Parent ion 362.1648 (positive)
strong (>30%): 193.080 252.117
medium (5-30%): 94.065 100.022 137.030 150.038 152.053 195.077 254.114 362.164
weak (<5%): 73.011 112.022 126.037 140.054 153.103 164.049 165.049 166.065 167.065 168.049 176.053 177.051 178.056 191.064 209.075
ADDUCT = [M+H]+
NEUTRAL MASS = 361.1572
CANDIDATE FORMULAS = C17H23N5O2S (+0.8 ppm), C14H27N5O2S2 (-8.6 ppm), C13H24F4N3O2P (+9.1 ppm); 66 CHNOPSFCl formulas within 10 ppm
FORMULA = C17H23N5O2S
PRECURSOR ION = C17H24N5O2S+
FRAGMENTS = 252.117 C12H18N3OS+; 209.075 C10H13N2OS+; 193.080 C10H13N2S+; 152.053 C8H10NS+; 150.038 C8H8NS+; 137.030 C7H7NS+; 100.022 C4H6NS+; 94.065 C6H8N+
RDBE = 9
SMILES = CC(=O)NC1(c2nc(C)cs2)CCN(C(C)c2nc(C3CC3)no2)C1
INSTRUMENT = Bruker timsTOF Pro 2
COLLISION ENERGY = stepped 20/40/60 eV
CCS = 187.0
